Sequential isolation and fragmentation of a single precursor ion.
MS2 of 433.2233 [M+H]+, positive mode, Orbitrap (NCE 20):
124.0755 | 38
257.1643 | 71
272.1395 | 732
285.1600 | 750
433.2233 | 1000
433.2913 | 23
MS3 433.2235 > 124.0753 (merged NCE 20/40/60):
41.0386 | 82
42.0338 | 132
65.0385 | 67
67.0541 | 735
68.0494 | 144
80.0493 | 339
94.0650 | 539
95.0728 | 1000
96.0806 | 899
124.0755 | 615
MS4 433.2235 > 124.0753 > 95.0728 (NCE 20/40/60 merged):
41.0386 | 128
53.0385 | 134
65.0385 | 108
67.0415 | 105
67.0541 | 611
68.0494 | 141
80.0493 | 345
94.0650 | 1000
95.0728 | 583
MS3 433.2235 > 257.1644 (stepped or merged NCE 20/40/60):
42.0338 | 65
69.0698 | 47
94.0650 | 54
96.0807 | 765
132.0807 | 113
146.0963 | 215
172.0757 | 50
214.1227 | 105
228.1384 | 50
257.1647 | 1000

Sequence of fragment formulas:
C25H29N4O3+ -(C18H19N3O2)-> C7H10NO+ -(CHO)-> C6H9N+
C25H29N4O3+ -(C9H8N2O2)-> C16H21N2O+
{"formula": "C25H28N4O3", "smiles": "COc1ccc(-c2noc(C3CCN(CC(=O)Nc4ccc5c(c4)CCC5)CC3)n2)cc1"}
